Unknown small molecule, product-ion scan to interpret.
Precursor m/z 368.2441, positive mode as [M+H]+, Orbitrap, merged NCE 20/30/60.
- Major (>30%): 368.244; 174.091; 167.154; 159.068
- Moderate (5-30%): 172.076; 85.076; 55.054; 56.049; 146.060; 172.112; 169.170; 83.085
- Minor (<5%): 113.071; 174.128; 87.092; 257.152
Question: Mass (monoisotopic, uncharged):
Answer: 367.2372
Question: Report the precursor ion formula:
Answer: C21H30N5O+
Question: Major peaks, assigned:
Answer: 169.170 C10H21N2+, 167.154 C10H19N2+, 83.085 C6H11+, 56.049 C3H6N+, 55.054 C4H7+
Question: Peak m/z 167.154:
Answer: C10H19N2+
Question: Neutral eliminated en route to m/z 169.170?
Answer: C11H9N3O
Question: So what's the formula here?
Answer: C21H29N5O
Question: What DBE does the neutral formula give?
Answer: 10
Question: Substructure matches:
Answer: amide; tertiary amine; benzene ring; piperidine
Question: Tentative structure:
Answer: CCc1ccc(-n2cc(C(=O)N3CCC(N4CCCCC4)CC3)nn2)cc1
